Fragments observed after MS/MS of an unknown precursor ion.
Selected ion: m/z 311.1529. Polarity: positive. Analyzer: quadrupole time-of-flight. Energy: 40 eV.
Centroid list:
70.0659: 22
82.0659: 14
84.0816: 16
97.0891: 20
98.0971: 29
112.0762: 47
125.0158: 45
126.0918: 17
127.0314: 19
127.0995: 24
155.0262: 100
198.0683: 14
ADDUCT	[M+H]+
NEUTRAL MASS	310.1448
PRECURSOR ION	C16H24ClN2O2+
FRAGMENTS	155.0262 C8H8ClO+; 125.0158 C7H6Cl+; 112.0762 C6H10NO+
DIAGNOSTIC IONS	125.0158 = chlorobenzyl; 84.0816 = tetrahydropyridinium (piperidine type)
FORMULA	C16H23ClN2O2
RDBE	6
GROUPS	amide; secondary amine; benzene ring; piperidine; aryl chloride
SMILES	CNCC1CCCN(C(=O)COc2cccc(Cl)c2C)C1
